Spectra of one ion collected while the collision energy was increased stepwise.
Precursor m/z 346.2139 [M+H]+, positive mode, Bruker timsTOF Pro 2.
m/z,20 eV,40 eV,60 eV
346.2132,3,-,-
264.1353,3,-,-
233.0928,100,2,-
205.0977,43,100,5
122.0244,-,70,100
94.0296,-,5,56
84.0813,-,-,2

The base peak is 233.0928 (C12H13N2O3+) when the collision energy is low and 122.0244 (C6H4NO2+) when it is high.
- Main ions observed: 233.0928 C12H13N2O3+, 205.0977 C11H13N2O2+, 122.0244 C6H4NO2+, 94.0296 C5H4NO+
- Write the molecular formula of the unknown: C19H27N3O3
- Assigned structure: CNC(=O)C1CCCCN1C(=O)c1ccnc(OC2CCCCC2)c1
